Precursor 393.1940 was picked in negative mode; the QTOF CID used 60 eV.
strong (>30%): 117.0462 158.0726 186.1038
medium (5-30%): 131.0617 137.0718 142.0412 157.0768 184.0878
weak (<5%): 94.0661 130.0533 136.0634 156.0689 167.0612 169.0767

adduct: [M-H]-
formula: C22H26N4O3
smiles: Cc1[nH]c(C(=O)N2CCCC2c2nc3ccccc3[nH]2)c(C)c1C(=O)OC(C)C
